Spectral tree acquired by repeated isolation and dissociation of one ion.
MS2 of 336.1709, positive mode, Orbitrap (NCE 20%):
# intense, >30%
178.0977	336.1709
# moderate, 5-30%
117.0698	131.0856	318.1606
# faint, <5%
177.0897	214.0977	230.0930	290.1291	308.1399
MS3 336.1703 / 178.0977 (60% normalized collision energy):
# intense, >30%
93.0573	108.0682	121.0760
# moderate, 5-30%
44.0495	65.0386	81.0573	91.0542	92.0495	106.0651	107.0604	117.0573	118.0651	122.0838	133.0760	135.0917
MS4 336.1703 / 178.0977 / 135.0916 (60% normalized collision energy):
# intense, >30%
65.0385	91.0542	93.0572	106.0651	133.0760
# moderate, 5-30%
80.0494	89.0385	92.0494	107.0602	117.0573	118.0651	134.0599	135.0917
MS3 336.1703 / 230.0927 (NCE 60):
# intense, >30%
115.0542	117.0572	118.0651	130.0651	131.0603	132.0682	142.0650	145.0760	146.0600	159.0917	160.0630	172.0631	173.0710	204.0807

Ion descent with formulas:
C20H22N3O2+, minus C11H10O gives C9H12N3O+, minus CHNO gives C8H11N2+
C20H22N3O2+, minus C8H10 gives C12H12N3O2+
Which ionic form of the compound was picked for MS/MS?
[M+H]+
Q: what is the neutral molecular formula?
C20H21N3O2
Compound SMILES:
O=C1NCCN1c1cccc(NC(=O)C2(c3ccccc3)CCC2)c1
